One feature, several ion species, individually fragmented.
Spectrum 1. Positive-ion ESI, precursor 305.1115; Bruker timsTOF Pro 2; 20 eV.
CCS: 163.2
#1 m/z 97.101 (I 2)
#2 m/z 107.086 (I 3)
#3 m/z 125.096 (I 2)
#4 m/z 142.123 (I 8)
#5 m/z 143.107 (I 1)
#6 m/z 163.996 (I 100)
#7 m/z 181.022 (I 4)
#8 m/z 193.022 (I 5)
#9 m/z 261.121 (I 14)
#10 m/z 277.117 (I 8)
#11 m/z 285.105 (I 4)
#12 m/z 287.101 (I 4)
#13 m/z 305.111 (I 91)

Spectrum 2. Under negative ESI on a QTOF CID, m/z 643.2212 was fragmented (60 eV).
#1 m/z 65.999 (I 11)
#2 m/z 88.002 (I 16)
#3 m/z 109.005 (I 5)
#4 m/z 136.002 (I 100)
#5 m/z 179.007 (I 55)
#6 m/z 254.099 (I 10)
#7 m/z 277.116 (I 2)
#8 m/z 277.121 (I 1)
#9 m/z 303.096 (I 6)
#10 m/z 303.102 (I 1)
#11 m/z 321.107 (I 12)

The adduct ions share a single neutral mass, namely 322.1148 from 305.1115 as [M+H-H2O]+; 322.1142 from 643.2212 as [2M-H]-.
{"formula": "C13H17F3N2O4", "fragments": "from the [M+H-H2O]+ precursor, 277.117 C12H16F3N2O2+, 261.121 C12H16F3N2O+, 193.022 C6H4F3N2O2+, 163.996 C5HF3NO2+, 142.123 C8H16NO+", "smiles": "CC(C)CC(CNC(=O)c1ncoc1C(F)(F)F)CC(=O)O", "name": "(3S)-5-methyl-3-({[5-(trifluoromethyl)-1,3-oxazol-4-yl]formamido}methyl)hexanoic acid"}
